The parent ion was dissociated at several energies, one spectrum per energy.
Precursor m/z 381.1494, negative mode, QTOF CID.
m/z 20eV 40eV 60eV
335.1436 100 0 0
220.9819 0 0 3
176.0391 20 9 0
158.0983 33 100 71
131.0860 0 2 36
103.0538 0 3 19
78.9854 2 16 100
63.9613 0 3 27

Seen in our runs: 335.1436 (C17H23N2O3S-) tops the low-energy scan, 78.9854 (CH3O2S-) tops the high-energy scan.
adduct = [M+HCOO]-
fragments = 335.1436 C17H23N2O3S-, 176.0391 C6H10NO3S-, 158.0983 C11H12N-, 131.0860 C10H11-, 103.0538 C8H7-, 78.9854 CH3O2S-, 63.9613 O2S-
formula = C17H24N2O3S
name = N-(4-methanesulfonylbutan-2-yl)-5-phenyl-1,2,3,6-tetrahydropyridine-1-carboxamide
smiles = CC(CCS(C)(=O)=O)NC(=O)N1CCC=C(c2ccccc2)C1
